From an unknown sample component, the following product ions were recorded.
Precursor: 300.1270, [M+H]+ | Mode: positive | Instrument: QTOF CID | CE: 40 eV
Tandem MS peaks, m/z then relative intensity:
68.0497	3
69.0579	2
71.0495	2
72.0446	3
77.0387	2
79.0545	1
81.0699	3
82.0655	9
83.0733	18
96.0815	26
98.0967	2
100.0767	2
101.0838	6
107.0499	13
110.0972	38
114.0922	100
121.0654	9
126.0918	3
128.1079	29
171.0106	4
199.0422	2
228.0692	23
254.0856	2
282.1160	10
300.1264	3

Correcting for [M+H]+, the parent compound comes out at 300.1270 - 1.0073 = 299.1197 Da.
Formula: C14H21NO4S, +2.0 ppm, RDBE 5 (one of 28 candidates at 10 ppm).
Annotated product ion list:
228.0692 C10H14NO3S+, loss of C4H8O
128.1079 C7H14NO+, loss of C7H8O3S
114.0922 C6H12NO+, loss of C8H10O3S
110.0972 C7H12N+, loss of C7H10O4S
96.0815 C6H10N+, loss of C8H12O4S
Substructures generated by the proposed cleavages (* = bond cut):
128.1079 *CCN1CCC(O)CC1
114.0922 *CN1CCC(O)CC1
110.0972 *CCN1CCC(*)CC1
96.0815 *CN1CCC(*)CC1
Result: 1-[2-(3-methoxybenzenesulfonyl)ethyl]piperidin-4-ol | C14H21NO4S | COc1cccc(S(=O)(=O)CCN2CCC(O)CC2)c1
